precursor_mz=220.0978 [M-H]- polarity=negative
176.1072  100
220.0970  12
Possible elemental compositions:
C10H17F2NS (+0.4 ppm), C12H15NO3 (-0.5 ppm), C6H16N5O2P (+4.1 ppm); 4 CHNOPSFCl formulas within 5 ppm
Elemental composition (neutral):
C12H15NO3
Parent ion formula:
C12H14NO3-
What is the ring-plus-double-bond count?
6
Candidate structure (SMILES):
CC(C)(C)NC(=O)c1ccccc1C(=O)O
Instrument:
Orbitrap ID-X
Energy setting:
NCE 20
